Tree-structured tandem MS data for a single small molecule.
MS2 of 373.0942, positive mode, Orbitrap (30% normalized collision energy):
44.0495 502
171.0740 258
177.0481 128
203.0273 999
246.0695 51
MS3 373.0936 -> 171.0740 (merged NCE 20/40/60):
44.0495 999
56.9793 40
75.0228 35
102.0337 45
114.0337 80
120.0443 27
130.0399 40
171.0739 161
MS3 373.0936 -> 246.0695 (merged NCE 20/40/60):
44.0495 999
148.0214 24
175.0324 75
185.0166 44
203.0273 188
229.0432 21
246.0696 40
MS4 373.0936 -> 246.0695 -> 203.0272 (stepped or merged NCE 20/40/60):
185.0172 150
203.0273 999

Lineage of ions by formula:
C15H16F3N4O2S+ -(C10H6N2OS)-> C5H10F3N2O+
C15H16F3N4O2S+ -(C3H4F3NO)-> C12H12N3OS+ -(C2H5N)-> C10H7N2OS+
{"adduct": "[M+H]+", "formula": "C15H15F3N4O2S", "smiles": "C(=O)(Nc1csnc1-c1ccccc1)NC(C)C(=O)NCC(F)(F)F", "name": "2-{[(3-phenyl-1,2-thiazol-4-yl)carbamoyl]amino}-N-(2,2,2-trifluoroethyl)propanamide"}
